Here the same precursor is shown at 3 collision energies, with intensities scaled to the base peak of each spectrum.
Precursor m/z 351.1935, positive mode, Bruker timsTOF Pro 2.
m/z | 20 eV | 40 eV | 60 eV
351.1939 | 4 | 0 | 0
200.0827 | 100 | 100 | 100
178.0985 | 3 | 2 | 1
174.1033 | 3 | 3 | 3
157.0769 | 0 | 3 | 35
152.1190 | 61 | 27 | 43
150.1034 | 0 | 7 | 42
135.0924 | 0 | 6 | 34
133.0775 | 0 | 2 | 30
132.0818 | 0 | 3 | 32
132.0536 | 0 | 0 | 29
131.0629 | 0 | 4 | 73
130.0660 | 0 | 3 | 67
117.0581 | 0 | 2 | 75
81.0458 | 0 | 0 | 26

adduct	[M+H]+
fragments	200.0827 C11H10N3O+; 157.0769 C10H9N2+; 152.1190 C8H14N3+; 150.1034 C8H12N3+; 135.0924 C8H11N2+; 133.0775 C8H9N2+; 131.0629 C8H7N2+; 117.0581 C8H7N+
formula	C19H22N6O
smiles	Cc1cc(NC(=O)N2CCC(c3ccn[nH]3)CC2)nn1-c1ccccc1
